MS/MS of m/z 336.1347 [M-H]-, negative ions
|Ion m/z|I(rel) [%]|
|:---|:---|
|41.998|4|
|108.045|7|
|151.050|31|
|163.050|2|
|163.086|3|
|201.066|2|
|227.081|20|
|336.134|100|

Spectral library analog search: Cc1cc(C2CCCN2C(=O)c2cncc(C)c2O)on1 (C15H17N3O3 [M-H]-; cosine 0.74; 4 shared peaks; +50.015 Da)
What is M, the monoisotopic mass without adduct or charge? 337.1426
Possible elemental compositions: C19H19N3O3 (-2.0 ppm), C12H24FN5OS2 (+4.0 ppm), C12H19N9OS (-4.0 ppm), C13H24ClN3O5 (+4.5 ppm); 25 CHNOPSFCl formulas within 5 ppm
Deduce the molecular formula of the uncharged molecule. C19H19N3O3
Identify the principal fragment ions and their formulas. 227.081 C13H11N2O2-, 163.086 C9H11N2O-, 151.050 C7H7N2O2-, 108.045 C6H6NO-, 41.998 CNO-
Groups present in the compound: amide; benzene ring; pyridine
Can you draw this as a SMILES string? Cc1ccc(-c2nc(CCNC(=O)c3ccc(=O)n(C)c3)co2)cc1
MS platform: Orbitrap ID-X
Which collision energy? NCE 20%
